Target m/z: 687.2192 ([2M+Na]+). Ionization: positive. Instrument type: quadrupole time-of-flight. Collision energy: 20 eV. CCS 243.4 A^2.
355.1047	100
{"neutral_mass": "332.1148", "formula": "C15H16F4N2O2"}
